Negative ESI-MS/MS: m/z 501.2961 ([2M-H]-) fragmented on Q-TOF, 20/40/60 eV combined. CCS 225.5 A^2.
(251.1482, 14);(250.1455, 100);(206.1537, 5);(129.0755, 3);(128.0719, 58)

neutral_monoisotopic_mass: 251.1521
What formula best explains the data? C14H21NO3
Major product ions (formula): 250.1455 C14H20NO3-, 206.1537 C13H20NO-, 128.0719 C6H10NO2-
Structure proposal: O=C(O)C1CCCN(C(=O)C=C2CCCCC2)C1
